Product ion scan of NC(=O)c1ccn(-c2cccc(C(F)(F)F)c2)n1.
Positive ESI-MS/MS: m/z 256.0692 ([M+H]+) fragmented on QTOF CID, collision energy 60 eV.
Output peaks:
Ion m/z	int	Annotation
95.030	0.477
115.042	0.839
124.018	0.433	C9H2N+
142.053	0.782	C9H6N2+
144.025	0.507
145.027	1.000	C7H4F3+
164.031	0.439
191.041	0.627
CCS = 155.1
